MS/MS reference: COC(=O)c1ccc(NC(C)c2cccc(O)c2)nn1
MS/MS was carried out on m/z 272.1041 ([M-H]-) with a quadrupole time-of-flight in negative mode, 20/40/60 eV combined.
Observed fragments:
# m/e | int | annotation
152.046 | 100 | C6H6N3O2-
119.050 | 85 | C8H7O-
272.104 | 70 | C14H14N3O3-
92.014 | 20 | C5H2NO-
92.026 | 5 | C4H2N3-
77.015 | 3 | C4HN2-
240.079 | 3 | C13H10N3O2-
201.104 | 3 | 
83.014 | 3 | 
212.076 | 3 | 
93.035 | 2 | C6H5O-
257.081 | 2 | C13H11N3O3-
